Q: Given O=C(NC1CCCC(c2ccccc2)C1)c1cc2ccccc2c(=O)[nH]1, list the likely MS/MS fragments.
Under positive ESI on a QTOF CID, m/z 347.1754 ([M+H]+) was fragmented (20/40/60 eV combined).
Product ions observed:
- +++, over 30%: 91.0545, 144.0450, 172.0402, 189.0667, 347.1761
- ++, 5 to 30%: 81.0700, 89.0388, 117.0340, 117.0703, 159.1178
- +, up to 5%: 115.0545
Ion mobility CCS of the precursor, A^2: 191.3
